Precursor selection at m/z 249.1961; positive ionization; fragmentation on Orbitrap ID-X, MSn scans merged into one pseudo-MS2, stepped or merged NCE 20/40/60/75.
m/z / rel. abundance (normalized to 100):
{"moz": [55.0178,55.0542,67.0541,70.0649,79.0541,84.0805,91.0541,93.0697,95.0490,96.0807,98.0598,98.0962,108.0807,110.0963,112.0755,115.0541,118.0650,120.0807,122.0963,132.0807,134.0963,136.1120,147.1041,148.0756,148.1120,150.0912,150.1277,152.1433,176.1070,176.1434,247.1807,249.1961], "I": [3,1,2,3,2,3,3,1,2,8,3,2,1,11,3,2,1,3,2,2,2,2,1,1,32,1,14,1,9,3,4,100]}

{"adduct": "[M+H]+", "neutral_mass": "248.1889", "formula": "C15H24N2O", "diagnostic_ions": "84.0805 = tetrahydropyridinium (piperidine type)", "class": "Lupin alkaloids / Matrine alkaloids", "smiles": "O=C1CCCC2C3CCCN4CCCC(CN12)C34", "main_genus": "Sophora"}
